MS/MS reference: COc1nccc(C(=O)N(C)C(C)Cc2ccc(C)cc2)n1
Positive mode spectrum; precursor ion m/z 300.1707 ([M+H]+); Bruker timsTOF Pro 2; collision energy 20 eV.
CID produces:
large (above 30% of base peak): [105.070	133.102	168.078]
medium (5-30%): [150.067	300.172]
